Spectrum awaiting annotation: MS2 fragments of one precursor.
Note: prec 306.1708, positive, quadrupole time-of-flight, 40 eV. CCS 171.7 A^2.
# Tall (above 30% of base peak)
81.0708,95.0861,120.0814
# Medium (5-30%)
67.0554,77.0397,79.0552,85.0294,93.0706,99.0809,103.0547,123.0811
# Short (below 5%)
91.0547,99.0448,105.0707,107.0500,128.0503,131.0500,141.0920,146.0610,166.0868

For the [M+H]+ case the neutral comes to 306.1708 - 1.0073 = 305.1635 Da.
Neutral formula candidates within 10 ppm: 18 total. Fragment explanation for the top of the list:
C10H23N7O2S +0.4 ppm, 96%
C17H23NO4 +2.7 ppm, 100%
C15H20FN5O -5.5 ppm, 97%
C11H24N5O3P +6.1 ppm, 96%
C10H20FN7O3 +7.7 ppm, 96%
A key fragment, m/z 85.0294, matches C4H5O2+ derived from C17H23NO4 and has no counterpart in C15H20FN5O.
Scoring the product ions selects C17H23NO4 (mass error +2.7 ppm, RDBE 7).
Major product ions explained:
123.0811 C8H11O+, loss of C9H13NO3
120.0814 C8H10N+, loss of C9H14O4; phenylalanine immonium
99.0809 C6H11O+, loss of C11H13NO3
95.0861 C7H11+, loss of C10H13NO4
81.0708 C6H9+, loss of C11H15NO4
79.0552 C6H7+, loss of C11H17NO4
67.0554 C5H7+, loss of C12H17NO4
Explained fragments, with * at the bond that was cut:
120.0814 *NC(*)Cc1ccccc1
99.0809 *CC1CCC(C)O1
79.0552 *c1ccccc1
Note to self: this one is CC1CCC(CCC(=O)NC(Cc2ccccc2)C(=O)O)O1, C17H23NO4.
A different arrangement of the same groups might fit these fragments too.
